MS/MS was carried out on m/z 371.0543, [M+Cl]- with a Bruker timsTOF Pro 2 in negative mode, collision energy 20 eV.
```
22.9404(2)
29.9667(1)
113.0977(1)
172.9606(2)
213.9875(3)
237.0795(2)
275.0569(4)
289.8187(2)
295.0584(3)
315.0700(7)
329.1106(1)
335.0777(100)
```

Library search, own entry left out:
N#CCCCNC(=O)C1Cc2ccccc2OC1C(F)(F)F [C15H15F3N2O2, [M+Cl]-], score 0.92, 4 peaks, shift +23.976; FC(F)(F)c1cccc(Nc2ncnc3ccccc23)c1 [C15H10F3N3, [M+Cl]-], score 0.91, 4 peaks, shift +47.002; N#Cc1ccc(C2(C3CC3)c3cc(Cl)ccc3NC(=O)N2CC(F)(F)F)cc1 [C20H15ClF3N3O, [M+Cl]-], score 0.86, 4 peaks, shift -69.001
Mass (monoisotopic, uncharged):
336.0852
Elemental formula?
C14H16ClF3N2O2
Deduce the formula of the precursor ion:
C14H16Cl2F3N2O2-
What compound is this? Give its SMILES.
O=C(NC(c1ccc(Cl)cc1)C(F)(F)F)N1CCCC1CO
Name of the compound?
N-[1-(4-chlorophenyl)-2,2,2-trifluoroethyl]-2-(hydroxymethyl)pyrrolidine-1-carboxamide
